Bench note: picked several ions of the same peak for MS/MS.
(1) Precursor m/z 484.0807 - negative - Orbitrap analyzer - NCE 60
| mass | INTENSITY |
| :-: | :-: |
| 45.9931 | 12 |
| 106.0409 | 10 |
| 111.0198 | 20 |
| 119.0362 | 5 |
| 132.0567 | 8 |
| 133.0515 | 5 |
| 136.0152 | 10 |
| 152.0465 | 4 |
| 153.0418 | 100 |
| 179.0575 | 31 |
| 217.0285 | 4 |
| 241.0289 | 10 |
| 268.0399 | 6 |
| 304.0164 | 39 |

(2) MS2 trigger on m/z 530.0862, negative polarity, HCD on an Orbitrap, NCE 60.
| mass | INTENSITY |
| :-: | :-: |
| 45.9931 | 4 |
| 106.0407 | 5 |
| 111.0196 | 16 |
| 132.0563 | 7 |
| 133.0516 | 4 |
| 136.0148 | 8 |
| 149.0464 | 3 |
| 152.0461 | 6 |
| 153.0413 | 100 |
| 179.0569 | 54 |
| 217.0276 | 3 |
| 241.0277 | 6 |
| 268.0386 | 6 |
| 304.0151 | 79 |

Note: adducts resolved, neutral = 485.0880 from 484.0807 as [M-H]-, 485.0880 from 530.0862 as [M+HCOO]-.
Q: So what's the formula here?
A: C20H17Cl2N9O2
Q: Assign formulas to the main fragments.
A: from the [M+HCOO]- precursor, 133.0516 C6H5N4-; 132.0563 C7H6N3-; 106.0407 C5H4N3-; 45.9931 NO2-
Q: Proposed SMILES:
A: Nc1nc(NCCNc2ncc(-n3ccnc3)c(-c3ccc(Cl)cc3Cl)n2)ccc1[N+](=O)[O-]
